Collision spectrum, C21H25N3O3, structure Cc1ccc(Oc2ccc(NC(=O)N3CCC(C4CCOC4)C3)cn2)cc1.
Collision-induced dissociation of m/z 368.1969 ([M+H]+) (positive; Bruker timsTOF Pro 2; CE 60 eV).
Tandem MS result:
# s (30-100%)
91.055 [C7H7+],119.024 [C6H3N2O+],137.035 [C6H5N2O2+],227.082 [C13H11N2O2+]
# m (5-30%)
107.025 [C5H3N2O+],118.065 [C8H8N+],129.070,154.066 [C11H8N+],156.075,157.088,181.077 [C12H9N2+],184.065 [C11H8N2O+],199.087 [C12H11N2O+],209.071 [C13H9N2O+]
# w (0-5%)
65.039 [C5H5+],135.019 [C6H3N2O2+],167.072,171.092 [C11H11N2+],208.063 [C13H8N2O+],212.059 [C12H8N2O2+]
